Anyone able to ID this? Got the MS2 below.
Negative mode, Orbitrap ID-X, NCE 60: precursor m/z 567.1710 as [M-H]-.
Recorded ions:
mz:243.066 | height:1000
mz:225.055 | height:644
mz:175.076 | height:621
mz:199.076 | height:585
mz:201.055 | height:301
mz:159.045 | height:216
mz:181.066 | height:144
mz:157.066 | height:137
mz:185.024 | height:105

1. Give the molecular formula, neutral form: C26H32O14
2. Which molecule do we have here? Mulberroside A
3. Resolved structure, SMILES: OCC1OC(Oc2cc(O)cc(C=Cc3ccc(OC4OC(CO)C(O)C(O)C4O)cc3O)c2)C(O)C(O)C1O
4. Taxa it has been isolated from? Morus alba, Morus nigra, Morus lhou
